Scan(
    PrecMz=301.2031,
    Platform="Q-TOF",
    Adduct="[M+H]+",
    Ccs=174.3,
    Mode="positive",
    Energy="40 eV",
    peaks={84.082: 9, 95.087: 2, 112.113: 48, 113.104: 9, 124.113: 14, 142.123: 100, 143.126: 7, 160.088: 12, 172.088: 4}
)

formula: C17H24N4O
precursor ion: C17H25N4O+
fragments: 142.123 C8H16NO+; 124.113 C8H14N+; 112.113 C7H14N+
groups: alcohol, tertiary amine, benzene ring, pyrrolidine
smiles: Cn1c(CN2CCCC2C(C)(C)O)nnc1-c1ccccc1
